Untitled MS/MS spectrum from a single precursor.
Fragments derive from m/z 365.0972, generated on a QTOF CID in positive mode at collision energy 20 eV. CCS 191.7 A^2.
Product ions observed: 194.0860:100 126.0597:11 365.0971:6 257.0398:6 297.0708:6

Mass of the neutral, [M+H]+ basis: 365.0972 - 1.0073 = 364.0899 Da
138 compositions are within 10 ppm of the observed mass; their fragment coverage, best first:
C18H21O4PS +0.3 ppm, 100%
C10H17N6O7P +0.8 ppm, 100%
C15H11F3N6O2 +1.0 ppm, 100%
C11H16F4N2O7 +1.5 ppm, 100%
C17H17FN2O4S +1.7 ppm, 100%
Explained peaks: C17H17FN2O4S ties C18H21O4PS. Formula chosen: C17H17FN2O4S (+1.7 ppm, RDBE 10).
Fragment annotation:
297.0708 C13H14FN2O3S+, loss of C4H4O
257.0398 C10H10FN2O3S+, loss of C7H8O
Annotated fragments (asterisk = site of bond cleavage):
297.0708 *Nc1cc(NS(=O)(=O)c2cc(C)ccc2O)ccc1F
257.0398 *S(=O)(=O)Nc1ccc(F)c(NC(=O)C2CC2)c1
With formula C17H17FN2O4S, the structure that explains the spectrum is C1CC1C(=O)Nc1cc(NS(=O)(=O)c2cc(C)ccc2O)ccc1F.
